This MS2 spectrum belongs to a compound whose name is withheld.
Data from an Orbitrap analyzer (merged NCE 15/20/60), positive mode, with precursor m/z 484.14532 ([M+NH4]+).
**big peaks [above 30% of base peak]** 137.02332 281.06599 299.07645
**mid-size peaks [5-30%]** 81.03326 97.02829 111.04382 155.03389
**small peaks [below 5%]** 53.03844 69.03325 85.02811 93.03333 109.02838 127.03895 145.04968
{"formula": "C21H22O12", "smiles": "COc1cc(C(=O)O)ccc1OC1OC(COC(=O)c2ccc(O)c(O)c2)C(O)C(O)C1O"}
